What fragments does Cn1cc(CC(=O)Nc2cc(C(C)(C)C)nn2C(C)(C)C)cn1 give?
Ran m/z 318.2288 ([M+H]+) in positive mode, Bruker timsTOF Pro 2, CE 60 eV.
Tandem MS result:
Peak: 68.050 / 2
Peak: 84.056 / 21
Peak: 95.061 / 100
Peak: 123.056 / 6
Peak: 124.088 / 5
Peak: 125.095 / 5
Peak: 140.119 / 12
CCS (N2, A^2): 181.8
